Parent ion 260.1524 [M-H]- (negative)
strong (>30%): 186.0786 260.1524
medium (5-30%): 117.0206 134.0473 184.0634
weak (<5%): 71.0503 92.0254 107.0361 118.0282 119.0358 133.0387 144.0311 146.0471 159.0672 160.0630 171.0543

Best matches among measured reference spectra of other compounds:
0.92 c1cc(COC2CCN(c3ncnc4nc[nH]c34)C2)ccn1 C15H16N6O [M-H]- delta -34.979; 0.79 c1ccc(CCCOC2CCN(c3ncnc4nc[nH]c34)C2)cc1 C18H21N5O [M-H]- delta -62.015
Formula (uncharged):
C13H19N5O
Top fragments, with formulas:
186.0786 C9H8N5-; 134.0473 C5H4N5-; 117.0206 C5HN4-
What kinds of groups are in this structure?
pyrrolidine, imidazole, pyrimidine
Connectivity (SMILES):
CC(C)COC1CCN(c2ncnc3nc[nH]c23)C1
Instrument:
Bruker timsTOF Pro 2
Which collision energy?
20/40/60 eV combined
CCS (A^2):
166.9
